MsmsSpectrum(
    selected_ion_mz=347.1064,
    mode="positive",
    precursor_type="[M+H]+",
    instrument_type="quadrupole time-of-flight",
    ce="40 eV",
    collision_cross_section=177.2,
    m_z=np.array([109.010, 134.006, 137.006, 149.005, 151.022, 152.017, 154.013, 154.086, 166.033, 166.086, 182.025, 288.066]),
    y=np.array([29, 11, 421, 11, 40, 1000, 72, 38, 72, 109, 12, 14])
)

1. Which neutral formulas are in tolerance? C17H24ClFS2 (-0.2 ppm), C17H18N2O4S (+1.1 ppm), C17H19ClN4S (-8.0 ppm), C14H19ClF4O3 (+9.4 ppm); 93 CHNOPSFCl formulas within 10 ppm
2. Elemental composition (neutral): C17H18N2O4S
3. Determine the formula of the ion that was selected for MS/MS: C17H19N2O4S+
4. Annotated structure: COc1cc(NC(=O)c2ccccc2SCC(N)=O)cc(OC)c1
